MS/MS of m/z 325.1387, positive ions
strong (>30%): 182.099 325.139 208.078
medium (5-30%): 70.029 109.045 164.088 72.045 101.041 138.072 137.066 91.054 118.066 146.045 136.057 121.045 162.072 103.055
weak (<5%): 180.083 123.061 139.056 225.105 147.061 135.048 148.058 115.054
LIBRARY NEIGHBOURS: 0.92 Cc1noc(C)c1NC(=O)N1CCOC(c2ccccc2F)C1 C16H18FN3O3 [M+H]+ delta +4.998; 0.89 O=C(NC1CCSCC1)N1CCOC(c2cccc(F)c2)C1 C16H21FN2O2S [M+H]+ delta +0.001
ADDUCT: [M+H]+
FORMULA: C16H21FN2O2S
RDBE: 7
SMILES: c1ccc(C2CN(C(=O)NC3CCSCC3)CCO2)c(F)c1
INSTRUMENT: Bruker timsTOF Pro 2
COLLISION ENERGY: stepped 20/40/60 eV
CCS: 176.9
